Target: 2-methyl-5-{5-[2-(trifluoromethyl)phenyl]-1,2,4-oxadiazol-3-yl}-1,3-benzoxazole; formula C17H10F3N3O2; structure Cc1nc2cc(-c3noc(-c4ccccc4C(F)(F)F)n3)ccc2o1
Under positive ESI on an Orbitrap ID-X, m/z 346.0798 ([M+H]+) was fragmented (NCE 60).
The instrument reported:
78.0336=32
91.0541=28
106.0286=105
133.0523=25 "C8H7NO+"
134.0237=45
145.0260=75 "C7H4F3+"
159.0554=147
173.0212=131
173.0587=81
175.0505=999
346.0814=30 "C17H11F3N3O2+"
